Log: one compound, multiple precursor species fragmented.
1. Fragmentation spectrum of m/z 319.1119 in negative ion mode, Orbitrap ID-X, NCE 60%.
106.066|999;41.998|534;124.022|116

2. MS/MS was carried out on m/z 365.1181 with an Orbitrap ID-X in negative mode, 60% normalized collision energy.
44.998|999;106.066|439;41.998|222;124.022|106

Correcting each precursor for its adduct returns 320.1192 from 319.1119 as [M-H]-, 320.1199 from 365.1181 as [M+HCOO]-.
formula: C16H20N2O3S
fragments: from the [M+HCOO]- precursor, 106.066 C7H8N-; 41.998 CNO-
smiles: Cc1ccccc1NC(=O)NCC(OCCO)c1cccs1
